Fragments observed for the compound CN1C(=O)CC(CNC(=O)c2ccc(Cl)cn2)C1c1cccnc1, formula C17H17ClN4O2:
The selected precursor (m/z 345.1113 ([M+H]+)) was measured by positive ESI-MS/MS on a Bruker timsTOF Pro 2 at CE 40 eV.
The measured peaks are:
92.050	4
111.996	76
117.058	9
118.066	17
119.073	9
130.006	4
130.066	23
132.082	21
139.990	100
146.061	16
153.022	8
158.061	9
169.017	36
177.103	74
189.103	4
270.080	4
